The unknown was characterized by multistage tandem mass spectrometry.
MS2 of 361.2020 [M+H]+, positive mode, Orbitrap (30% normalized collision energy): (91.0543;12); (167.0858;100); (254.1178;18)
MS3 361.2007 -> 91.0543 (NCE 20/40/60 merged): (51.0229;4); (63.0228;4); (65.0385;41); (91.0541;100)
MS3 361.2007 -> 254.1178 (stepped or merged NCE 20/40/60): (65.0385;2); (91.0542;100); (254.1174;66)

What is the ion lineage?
C22H25N4O+ -(C15H18N4O)-> C7H7+
- Formula: C22H24N4O
- What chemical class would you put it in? Benzene and substituted derivatives / Diphenylmethanes
- 2D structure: c1ccccc1C(c1ccccc1)N1CC(C(=O)NCCc2cnc[nH]2)C1
